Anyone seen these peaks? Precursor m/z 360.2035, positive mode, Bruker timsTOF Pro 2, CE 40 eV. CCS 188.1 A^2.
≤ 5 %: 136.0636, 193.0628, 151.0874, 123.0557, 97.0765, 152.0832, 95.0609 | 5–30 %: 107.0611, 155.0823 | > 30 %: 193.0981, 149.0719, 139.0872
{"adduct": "[M+H]+", "neutral_mass": "359.1957", "precursor_ion": "C18H26N5O3+", "fragments": "193.0981 C10H13N2O2+; 149.0719 C8H9N2O+; 139.0872 C7H11N2O+; 107.0611 C6H7N2+", "formula": "C18H25N5O3", "rdbe": "9", "groups": "amide; methoxy; imidazole; pyrazole", "smiles": "COC1(c2nccn2C)CN(C(=O)c2nn(C)c3c2CC(C)OC3C)C1"}
